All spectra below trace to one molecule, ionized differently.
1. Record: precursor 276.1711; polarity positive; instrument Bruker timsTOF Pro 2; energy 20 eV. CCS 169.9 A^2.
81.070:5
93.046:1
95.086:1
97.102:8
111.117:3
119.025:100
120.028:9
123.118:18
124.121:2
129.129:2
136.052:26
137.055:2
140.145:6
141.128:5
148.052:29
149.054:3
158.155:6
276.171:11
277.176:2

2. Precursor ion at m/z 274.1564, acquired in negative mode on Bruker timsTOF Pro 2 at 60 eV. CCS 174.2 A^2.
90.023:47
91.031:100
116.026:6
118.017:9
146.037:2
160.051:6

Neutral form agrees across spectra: 275.1638 from 276.1711 as [M+H]+, 275.1637 from 274.1564 as [M-H]-.
Q: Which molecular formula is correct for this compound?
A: C15H21N3O2
Q: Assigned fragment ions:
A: from the [M-H]- precursor, 160.051 C8H6N3O-; 118.017 C6H2N2O-; 116.026 C6H2N3-; 91.031 C5H3N2-; 90.023 C5H2N2-
Q: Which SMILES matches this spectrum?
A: CC(C)(C)C1OCCC1CNC(=O)c1c[nH]c(C#N)c1
